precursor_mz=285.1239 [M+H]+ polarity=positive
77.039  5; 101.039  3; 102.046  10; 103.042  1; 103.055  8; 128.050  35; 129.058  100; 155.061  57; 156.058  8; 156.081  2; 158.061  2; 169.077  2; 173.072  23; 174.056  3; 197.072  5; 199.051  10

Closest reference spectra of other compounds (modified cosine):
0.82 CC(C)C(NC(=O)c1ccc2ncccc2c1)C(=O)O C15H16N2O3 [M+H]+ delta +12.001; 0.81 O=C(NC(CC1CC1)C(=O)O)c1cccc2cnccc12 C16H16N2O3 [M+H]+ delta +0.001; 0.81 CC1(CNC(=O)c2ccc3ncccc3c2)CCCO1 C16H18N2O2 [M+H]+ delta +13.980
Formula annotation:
C16H16N2O3
Major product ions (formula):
197.072 C12H9N2O+; 173.072 C10H9N2O+; 155.061 C10H7N2+; 129.058 C9H7N+; 128.050 C9H6N+; 77.039 C6H5+
Which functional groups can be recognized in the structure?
carboxylic acid, amide, benzene ring, pyridine
Enter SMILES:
O=C(NC1CCCC1C(=O)O)c1ccc2ncccc2c1
MS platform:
Bruker timsTOF Pro 2
Which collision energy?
60 eV
CCS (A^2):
170.9
